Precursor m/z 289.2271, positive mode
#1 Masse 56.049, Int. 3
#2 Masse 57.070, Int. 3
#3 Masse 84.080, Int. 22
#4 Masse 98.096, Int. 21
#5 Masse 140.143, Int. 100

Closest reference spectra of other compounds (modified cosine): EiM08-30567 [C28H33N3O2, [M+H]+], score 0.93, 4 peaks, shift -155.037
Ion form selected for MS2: [M+H]+
Candidate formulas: C18H28N2O (-1.2 ppm), C11H25FN8 (+4.2 ppm)
Anyone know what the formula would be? C18H28N2O
Can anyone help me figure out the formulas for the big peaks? 140.143 C9H18N+; 98.096 C6H12N+; 84.080 C5H10N+
Loss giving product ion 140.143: C9H11NO
Proposed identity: Levobupivacaine
Proposed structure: CCCCN1CCCCC1C(=O)Nc1c(C)cccc1C
Instrument: Orbitrap ID-X
CE: NCE 60
